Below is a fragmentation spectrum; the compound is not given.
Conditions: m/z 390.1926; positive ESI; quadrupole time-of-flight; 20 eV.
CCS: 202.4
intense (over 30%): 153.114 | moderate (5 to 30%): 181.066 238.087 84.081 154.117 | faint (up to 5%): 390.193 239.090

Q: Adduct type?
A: [M+H]+
Q: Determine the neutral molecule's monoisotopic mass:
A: 389.1852
Q: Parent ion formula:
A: C22H24N5O2+
Q: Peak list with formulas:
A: 238.087 C15H12NO2+; 181.066 C13H9O+; 153.114 C7H13N4+; 84.081 C5H10N+
Q: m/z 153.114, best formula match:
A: C7H13N4+
Q: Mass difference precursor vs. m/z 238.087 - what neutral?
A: C7H12N4
Q: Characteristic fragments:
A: 84.081 = tetrahydropyridinium (piperidine type)
Q: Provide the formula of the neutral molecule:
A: C22H23N5O2
Q: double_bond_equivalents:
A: 14
Q: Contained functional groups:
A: amide; benzene ring; piperidine
Q: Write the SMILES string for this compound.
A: O=C(NCC(=O)N1CCCCC1c1nc[nH]n1)c1ccc(-c2ccccc2)cc1
